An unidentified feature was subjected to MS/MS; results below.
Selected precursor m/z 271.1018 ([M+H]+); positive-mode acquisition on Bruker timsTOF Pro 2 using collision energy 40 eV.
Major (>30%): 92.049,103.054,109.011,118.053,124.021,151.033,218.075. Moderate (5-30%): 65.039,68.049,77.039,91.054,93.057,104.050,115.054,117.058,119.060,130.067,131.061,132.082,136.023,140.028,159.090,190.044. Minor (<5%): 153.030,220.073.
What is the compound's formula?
C14H14N4S
Candidate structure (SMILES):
N#CCCSc1nc(C2CC2)n(-c2ccccc2)n1
